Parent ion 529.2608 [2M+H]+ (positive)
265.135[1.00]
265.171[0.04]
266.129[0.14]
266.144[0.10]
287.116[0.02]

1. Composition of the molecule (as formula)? C14H17FN2O2
2. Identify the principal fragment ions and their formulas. 265.135 C14H18FN2O2+
3. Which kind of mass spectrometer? Bruker timsTOF Pro 2
4. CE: 20 eV
5. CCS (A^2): 220.3
